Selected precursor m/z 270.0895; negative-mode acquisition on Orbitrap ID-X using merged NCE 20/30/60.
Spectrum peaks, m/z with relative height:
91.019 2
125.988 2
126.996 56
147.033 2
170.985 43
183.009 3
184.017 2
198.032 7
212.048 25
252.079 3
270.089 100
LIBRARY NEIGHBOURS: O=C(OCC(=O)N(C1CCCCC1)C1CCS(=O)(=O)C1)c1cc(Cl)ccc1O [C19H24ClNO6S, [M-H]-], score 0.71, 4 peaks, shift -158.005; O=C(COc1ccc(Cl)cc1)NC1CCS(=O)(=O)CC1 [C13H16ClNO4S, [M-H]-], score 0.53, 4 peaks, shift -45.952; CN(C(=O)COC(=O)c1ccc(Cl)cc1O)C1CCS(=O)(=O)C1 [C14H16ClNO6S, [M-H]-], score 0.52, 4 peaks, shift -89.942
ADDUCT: [M-H]-
FORMULA: C13H18ClNO3
PRECURSOR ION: C13H17ClNO3-
FRAGMENTS: 212.048 C10H11ClNO2-; 198.032 C9H9ClNO2-; 126.996 C6H4ClO-
SMILES: Clc1ccc(O)c(C(=O)N(CC)CC(C)(C)O)c1
